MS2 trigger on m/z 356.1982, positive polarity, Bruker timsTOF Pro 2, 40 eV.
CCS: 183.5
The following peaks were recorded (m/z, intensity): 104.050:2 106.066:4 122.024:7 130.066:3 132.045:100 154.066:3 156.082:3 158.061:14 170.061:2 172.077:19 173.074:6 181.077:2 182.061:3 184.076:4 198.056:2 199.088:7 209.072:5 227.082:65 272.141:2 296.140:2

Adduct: [M+H]+
Formula: C20H25N3O3
Smiles: CCN(Cc1cccc(NC(=O)c2ccc(OC(C)C)nc2)c1)C(C)=O
